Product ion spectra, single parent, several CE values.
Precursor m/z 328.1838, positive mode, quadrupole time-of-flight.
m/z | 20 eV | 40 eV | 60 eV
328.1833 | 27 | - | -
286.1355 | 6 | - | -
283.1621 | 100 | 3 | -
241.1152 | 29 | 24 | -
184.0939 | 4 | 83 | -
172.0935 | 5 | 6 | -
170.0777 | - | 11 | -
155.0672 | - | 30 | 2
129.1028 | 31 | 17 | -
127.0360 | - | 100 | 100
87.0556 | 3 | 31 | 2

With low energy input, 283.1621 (C15H21F2N2O+) is the prominent product ion; with high energy input, 127.0360 (C7H5F2+) is.
Which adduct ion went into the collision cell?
[M+H]+
Determine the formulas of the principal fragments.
283.1621 C15H21F2N2O+; 241.1152 C12H15F2N2O+; 184.0939 C10H12F2N+; 170.0777 C9H10F2N+; 155.0672 C9H9F2+; 129.1028 C6H13N2O+; 127.0360 C7H5F2+; 87.0556 C3H7N2O+
Neutral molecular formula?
C16H23F2N3O2
Annotated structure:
CC(Cc1c(F)cccc1F)NC(=O)CN(CC(N)=O)C(C)C
